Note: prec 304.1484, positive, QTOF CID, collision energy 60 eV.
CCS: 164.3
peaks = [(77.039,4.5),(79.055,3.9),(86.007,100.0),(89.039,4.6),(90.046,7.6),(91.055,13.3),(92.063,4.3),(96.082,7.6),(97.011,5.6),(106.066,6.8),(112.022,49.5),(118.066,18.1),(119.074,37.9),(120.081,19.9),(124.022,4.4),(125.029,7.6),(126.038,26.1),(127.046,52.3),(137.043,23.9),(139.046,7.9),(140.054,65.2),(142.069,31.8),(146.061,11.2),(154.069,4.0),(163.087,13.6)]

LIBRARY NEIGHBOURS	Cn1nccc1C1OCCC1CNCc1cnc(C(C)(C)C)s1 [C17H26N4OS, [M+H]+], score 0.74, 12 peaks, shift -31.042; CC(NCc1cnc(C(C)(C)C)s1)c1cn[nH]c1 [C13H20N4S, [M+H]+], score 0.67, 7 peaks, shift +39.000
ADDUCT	[M+H]+
CANDIDATE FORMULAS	C12H24ClF2NO3 (-0.5 ppm), C13H22FN3O2S (-1.8 ppm), C16H21N3OS (+1.9 ppm), C11H16F3N7 (-2.7 ppm); 28 CHNOPSFCl formulas within 10 ppm
FORMULA	C16H21N3OS
FRAGMENTS	140.054 C7H10NS+, 127.046 C6H9NS+, 86.007 C3H4NS+
SMILES	CC(C)(C)c1ncc(CNc2ccc(CC(N)=O)cc2)s1
